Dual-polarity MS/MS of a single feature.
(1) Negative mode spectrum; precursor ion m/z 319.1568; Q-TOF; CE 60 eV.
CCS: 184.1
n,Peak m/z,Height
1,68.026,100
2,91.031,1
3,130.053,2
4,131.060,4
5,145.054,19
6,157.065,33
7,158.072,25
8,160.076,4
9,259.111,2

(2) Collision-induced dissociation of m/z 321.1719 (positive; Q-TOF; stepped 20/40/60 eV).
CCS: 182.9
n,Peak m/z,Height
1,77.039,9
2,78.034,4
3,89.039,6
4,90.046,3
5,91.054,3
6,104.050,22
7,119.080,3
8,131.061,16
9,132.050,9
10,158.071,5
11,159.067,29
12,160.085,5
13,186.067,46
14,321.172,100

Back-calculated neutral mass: 320.1641 from 319.1568 as [M-H]-; 320.1646 from 321.1719 as [M+H]+.
- What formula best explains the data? C19H20N4O
- MS2 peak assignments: from the [M-H]- precursor, 160.076 C10H10NO-; 158.072 C9H8N3-; 68.026 C2H2N3-
- Output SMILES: CCc1cccc(C)c1NC(=O)c1ccc(-n2cncn2)c(C)c1
